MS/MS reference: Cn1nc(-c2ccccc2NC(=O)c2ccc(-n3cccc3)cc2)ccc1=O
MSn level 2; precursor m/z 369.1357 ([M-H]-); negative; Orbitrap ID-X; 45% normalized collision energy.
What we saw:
- 41.998 (24)
- 66.034 (16)
- 93.034 (37)
- 117.045 (9)
- 134.024 (5)
- 142.065 (100)
- 155.036 (24)
- 183.031 (46)
- 186.055 (9)
- 198.042 (12)
- 198.066 (39)
- 212.045 (6)
- 213.053 (7)
- 226.060 (41)
- 285.101 (3)
- 307.089 (4)
- 325.097 (4)
- 350.115 (7)
- 369.133 (17)
